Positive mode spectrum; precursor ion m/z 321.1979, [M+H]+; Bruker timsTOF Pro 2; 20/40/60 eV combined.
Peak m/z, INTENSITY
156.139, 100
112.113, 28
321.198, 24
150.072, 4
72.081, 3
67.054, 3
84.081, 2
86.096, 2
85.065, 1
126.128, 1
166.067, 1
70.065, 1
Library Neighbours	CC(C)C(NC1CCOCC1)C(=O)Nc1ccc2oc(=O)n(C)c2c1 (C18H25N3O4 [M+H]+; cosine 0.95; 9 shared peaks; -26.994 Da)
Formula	C18H25FN2O2
Fragments	156.139 C9H18NO+, 150.072 C9H9FN+, 112.113 C7H14N+, 72.081 C4H10N+
Smiles	c1cc(F)cc2c1CCN2C(=O)C(NC1CCOCC1)C(C)C
